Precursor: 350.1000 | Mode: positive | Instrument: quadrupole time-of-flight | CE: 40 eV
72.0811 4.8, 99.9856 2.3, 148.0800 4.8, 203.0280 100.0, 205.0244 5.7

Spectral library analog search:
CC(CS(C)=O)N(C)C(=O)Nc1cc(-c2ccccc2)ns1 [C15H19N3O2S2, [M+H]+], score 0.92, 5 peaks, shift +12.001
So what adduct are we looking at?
[M+H]+
Determine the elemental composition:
C16H19N3O2S2
Annotate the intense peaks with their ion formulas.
203.0280 C10H7N2OS+; 148.0800 C6H14NOS+; 72.0811 C4H10N+
Substructures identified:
urea, benzene ring
Identify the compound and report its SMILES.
CC1(C)CN(C(=O)Nc2cc(-c3ccccc3)ns2)CCS1=O
